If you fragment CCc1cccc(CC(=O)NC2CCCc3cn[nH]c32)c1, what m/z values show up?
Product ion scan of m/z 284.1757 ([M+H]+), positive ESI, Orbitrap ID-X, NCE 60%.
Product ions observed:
strong (>30%): 121.076 [C7H9N2+]
medium (5-30%): 94.065 [C6H8N+] 119.085 [C9H11+]
weak (<5%): 67.054 80.049 [C5H6N+] 81.044 [C4H5N2+] 81.057 [C5H7N+] 95.049 [C6H7O+] 104.049 [C7H6N+]
